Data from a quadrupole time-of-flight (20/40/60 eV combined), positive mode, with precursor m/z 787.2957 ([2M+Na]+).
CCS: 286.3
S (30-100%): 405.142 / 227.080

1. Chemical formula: C21H22N2O5
2. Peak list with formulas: 405.142 C21H22N2NaO5+, 227.080 C11H12N2NaO2+
3. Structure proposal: COc1ccc(C(CC(=O)O)NC(=O)c2ccc3c(c2)CCN3C(C)=O)cc1
